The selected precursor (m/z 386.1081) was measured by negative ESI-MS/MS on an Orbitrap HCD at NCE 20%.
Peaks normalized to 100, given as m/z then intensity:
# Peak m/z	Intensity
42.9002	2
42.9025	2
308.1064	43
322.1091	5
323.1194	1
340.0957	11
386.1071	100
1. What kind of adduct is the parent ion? [M-H]-
2. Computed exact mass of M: 387.1165
3. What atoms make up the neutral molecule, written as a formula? C18H18FN5O2S
4. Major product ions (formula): 308.1064 C17H13FN4O-
5. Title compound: Atuveciclib
6. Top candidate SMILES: COc1cc(F)ccc1-c1ncnc(Nc2cccc(CS(C)(=N)=O)c2)n1
